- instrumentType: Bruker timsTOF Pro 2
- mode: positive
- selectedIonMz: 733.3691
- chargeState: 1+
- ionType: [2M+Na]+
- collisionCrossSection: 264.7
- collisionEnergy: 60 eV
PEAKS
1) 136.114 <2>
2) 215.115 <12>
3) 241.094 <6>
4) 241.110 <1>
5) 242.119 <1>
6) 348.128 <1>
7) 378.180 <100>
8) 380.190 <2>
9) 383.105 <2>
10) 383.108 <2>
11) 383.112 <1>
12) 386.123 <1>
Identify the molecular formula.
C20H25N3O3
Which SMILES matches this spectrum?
COc1cccc(CNC(=O)NCC(=O)Nc2c(C)cc(C)cc2C)c1
Molecule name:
2-({[(3-methoxyphenyl)methyl]carbamoyl}amino)-N-(2,4,6-trimethylphenyl)acetamide
